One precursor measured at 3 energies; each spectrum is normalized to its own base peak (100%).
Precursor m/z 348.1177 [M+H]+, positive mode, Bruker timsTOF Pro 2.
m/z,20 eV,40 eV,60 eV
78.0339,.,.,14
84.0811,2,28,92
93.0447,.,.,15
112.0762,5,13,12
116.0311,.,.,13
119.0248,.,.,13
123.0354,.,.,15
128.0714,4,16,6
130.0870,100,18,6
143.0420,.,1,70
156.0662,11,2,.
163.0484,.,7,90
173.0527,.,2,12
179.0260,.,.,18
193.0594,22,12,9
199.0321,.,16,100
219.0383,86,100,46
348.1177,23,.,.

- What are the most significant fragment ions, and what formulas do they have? 219.0383 C8H6F3N2O2+, 193.0594 C7H8F3N2O+, 163.0484 C6H6F3N2+, 143.0420 C6H5F2N2+, 130.0870 C6H12NO2+, 128.0714 C6H10NO2+, 112.0762 C6H10NO+, 93.0447 C5H5N2+
- Empirical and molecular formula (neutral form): C14H16F3N3O4
- Translate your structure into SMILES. O=C(O)C1CCCN(C(=O)Nc2cccn(CC(F)(F)F)c2=O)C1
